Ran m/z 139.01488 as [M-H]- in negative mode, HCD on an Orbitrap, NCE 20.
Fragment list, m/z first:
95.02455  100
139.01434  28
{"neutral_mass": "140.0222", "candidate_formulas": "C5H4N2O3 (-0.3 ppm), C3H6F2N2S (+1.3 ppm)", "formula": "C5H4N2O3", "fragments": "95.02455 C4H3N2O-", "name": "5-hydroxypyridazine-4-carboxylic acid", "smiles": "c1n[nH]cc(C(=O)O)c1=O"}
